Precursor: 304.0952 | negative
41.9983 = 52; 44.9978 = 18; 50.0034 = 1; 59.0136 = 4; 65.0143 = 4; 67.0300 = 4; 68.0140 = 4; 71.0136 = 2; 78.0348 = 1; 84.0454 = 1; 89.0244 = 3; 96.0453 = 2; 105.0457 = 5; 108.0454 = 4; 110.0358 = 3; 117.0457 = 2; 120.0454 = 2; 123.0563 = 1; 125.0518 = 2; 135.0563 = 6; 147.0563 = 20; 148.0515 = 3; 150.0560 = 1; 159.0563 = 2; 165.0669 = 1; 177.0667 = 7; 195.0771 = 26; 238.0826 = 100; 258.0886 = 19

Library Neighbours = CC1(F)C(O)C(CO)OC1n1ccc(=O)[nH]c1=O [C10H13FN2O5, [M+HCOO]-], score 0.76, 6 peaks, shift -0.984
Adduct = [M+HCOO]-
Formula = C10H14FN3O4
Smiles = CC1(F)C(O)C(CO)OC1n1ccc(N)nc1=O
Instrument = Orbitrap ID-X, MSn scans merged into one pseudo-MS2
Collision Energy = NCE 15/20/40/60 merged
